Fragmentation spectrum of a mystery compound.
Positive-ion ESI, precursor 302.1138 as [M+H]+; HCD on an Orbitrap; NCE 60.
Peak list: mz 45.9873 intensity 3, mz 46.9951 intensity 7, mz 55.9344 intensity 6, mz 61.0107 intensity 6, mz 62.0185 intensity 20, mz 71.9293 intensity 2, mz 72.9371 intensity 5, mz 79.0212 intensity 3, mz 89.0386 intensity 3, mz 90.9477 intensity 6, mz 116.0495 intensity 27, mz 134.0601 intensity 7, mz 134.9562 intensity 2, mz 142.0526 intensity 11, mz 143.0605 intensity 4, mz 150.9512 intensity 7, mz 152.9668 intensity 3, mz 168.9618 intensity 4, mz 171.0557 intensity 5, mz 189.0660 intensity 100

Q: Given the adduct [M+H]+, what is the neutral mass? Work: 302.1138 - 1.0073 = 301.1065 Da.
5 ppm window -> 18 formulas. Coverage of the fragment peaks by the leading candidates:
C7H17ClFN7O3 -0.1 ppm, 60%
C15H15N3O4 +0.9 ppm, 68%
C9H16N7O3P +4.3 ppm, 68%
Coverage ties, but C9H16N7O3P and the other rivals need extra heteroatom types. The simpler C15H15N3O4 is right (+0.9 ppm; RDBE 10).
Fragment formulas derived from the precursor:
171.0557 C10H7N2O+, loss of C5H9NO3
143.0605 C9H7N2+, loss of C6H9NO4
142.0526 C9H6N2+, loss of C6H10NO4
In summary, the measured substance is O=C(NC1(C(=O)O)CCOC1)c1ccn(-c2ccccc2)n1, of composition C15H15N3O4.
